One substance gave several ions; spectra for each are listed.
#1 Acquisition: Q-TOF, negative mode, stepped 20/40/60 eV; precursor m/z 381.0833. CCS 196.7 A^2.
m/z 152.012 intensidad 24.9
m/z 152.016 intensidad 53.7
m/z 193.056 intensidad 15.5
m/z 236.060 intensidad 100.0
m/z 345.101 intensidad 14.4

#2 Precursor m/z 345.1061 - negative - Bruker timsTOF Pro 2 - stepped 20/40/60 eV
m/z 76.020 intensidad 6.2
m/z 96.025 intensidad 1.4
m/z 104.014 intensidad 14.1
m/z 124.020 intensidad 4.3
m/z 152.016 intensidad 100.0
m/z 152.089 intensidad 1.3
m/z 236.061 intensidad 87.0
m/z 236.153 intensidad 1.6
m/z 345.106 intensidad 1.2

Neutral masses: 346.1139 from 381.0833 as [M+Cl]-; 346.1134 from 345.1061 as [M-H]-.
{"formula": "C18H16F2N2O3", "fragments": "from the [M+Cl]- precursor, 236.060 C11H9FN2O3-", "smiles": "O=C1CCC(C(=O)Nc2ccc(OCc3cccc(F)c3)c(F)c2)N1"}
